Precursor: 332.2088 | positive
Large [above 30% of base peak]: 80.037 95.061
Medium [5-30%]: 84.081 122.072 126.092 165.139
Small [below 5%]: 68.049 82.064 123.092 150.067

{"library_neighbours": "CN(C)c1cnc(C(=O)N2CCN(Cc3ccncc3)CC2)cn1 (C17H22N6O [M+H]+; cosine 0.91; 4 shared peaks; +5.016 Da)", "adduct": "[M+H]+", "neutral_mass": "331.2008", "candidate_formulas": "C9H27ClFN9O (+1.2 ppm), C17H25N5O2 (+2.1 ppm), C15H30N3O3P (-2.9 ppm), C16H30ClN3O2 (-3.4 ppm), C17H33NOS2 (+3.5 ppm); 16 CHNOPSFCl formulas within 10 ppm", "formula": "C17H25N5O2", "precursor_ion": "C17H26N5O2+", "smiles": "CC(=O)N(CC1CCCN1C(=O)c1cnc(N(C)C)cn1)C1CC1", "instrument": "Bruker timsTOF Pro 2", "collision_energy": "60 eV", "ccs": "177.4"}
